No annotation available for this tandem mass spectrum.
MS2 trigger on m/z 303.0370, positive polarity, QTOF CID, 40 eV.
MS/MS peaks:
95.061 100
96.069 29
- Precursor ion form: [M+H]+
- Suggest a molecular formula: C12H12ClFN2O2S
- rdbe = 7
- Top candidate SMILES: Cn1nccc1CS(=O)(=O)Cc1c(F)cccc1Cl
